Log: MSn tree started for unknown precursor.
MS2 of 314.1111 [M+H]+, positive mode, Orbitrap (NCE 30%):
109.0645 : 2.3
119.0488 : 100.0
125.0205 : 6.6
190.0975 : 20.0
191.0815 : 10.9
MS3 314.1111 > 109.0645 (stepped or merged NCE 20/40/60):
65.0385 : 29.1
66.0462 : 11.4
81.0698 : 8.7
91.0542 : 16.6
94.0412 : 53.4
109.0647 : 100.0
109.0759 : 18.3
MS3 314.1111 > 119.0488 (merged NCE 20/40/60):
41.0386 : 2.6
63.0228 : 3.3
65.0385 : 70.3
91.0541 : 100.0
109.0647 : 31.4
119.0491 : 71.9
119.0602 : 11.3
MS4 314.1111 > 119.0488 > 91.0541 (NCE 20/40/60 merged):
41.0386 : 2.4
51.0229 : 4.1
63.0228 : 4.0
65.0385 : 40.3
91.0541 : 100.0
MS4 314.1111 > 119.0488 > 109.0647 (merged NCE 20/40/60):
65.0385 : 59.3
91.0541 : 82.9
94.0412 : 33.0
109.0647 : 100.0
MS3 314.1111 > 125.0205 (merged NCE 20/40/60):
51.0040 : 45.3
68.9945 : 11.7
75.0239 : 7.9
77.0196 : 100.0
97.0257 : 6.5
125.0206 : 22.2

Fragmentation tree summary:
C14H15F3N3O2+ -(C10H11N3O)-> C4H4F3O+
1. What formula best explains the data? C14H14F3N3O2
2. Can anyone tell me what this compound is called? 4,4,4-trifluoro-N-{[5-(3-methylphenyl)-1,2,4-oxadiazol-3-yl]methyl}butanamide
3. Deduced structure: FC(F)(F)CCC(=O)NCc1noc(-c2cccc(C)c2)n1
